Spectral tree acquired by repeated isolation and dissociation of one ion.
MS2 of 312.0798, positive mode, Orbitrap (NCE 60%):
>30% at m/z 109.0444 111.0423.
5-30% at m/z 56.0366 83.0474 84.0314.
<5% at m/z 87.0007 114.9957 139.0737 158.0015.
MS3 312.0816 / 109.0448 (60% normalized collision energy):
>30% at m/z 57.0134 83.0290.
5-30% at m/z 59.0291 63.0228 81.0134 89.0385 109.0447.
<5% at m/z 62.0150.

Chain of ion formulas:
C13H15FN3O3S+, minus C6H9N3O3S gives C7H6F+
Ion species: [M+H]+. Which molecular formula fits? C13H14FN3O3S. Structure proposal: CCOc1ncc(NS(=O)(=O)Cc2ccccc2F)cn1.
